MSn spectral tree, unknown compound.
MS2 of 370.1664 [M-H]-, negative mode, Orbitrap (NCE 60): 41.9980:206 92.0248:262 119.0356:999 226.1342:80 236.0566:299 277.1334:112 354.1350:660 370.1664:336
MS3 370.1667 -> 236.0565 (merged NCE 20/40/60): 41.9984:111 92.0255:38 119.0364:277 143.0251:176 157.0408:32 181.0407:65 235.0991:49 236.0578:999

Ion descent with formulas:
C22H20N5O- -(C10H14)-> C12H6N5O-
{"formula": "C22H21N5O", "smiles": "CC(C)(C)c1ccc(C(=O)Nc2cccc(-c3ccc4nncn4n3)c2)cc1"}
